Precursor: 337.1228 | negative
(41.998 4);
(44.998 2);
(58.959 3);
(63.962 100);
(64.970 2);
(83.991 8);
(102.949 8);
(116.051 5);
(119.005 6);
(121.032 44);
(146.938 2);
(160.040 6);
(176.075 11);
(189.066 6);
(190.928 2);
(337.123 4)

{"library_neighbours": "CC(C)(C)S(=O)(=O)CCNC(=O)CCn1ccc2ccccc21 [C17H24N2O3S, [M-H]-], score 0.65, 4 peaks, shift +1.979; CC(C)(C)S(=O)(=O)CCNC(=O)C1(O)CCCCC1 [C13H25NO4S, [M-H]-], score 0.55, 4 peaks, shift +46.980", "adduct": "[M-H]-", "formula": "C16H22N2O4S", "smiles": "CC(C)CS(=O)(=O)C1CN(C(=O)CNC(=O)c2ccccc2)C1", "instrument": "Orbitrap ID-X, MSn scans merged into one pseudo-MS2", "collision_energy": "stepped or merged NCE 15/20/30/40/60"}
